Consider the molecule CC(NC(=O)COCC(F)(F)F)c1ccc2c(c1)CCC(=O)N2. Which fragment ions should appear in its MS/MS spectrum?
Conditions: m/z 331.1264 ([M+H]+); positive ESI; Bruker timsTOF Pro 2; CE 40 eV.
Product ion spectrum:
174.0922 100
331.1261 30 C15H18F3N2O3+
132.0812 24 C9H10N+
156.0817 13
146.0971 9
120.0810 7 C8H10N+
289.1161 6 C13H16F3N2O2+
173.0833 5 C11H11NO+
CCS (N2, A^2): 181.7
